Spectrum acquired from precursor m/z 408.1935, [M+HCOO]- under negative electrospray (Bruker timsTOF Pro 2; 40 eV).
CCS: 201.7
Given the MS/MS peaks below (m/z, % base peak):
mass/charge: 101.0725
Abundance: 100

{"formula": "C22H25N3O2", "groups": "amide; urea; benzene ring", "smiles": "CCNC(=O)CNC(=O)NCC1CC2c3ccccc3C1c1ccccc12"}
